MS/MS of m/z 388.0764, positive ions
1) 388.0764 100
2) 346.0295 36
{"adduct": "[M+H]+", "formula": "C17H18BrN5O", "precursor_ion": "C17H19BrN5O+", "fragments": "346.0295 C14H13BrN5O+", "smiles": "CC(C)n1nc(C)nc1-c1cn2c(n1)-c1ccc(Br)cc1OCC2", "instrument": "Orbitrap ID-X", "collision_energy": "NCE 20"}
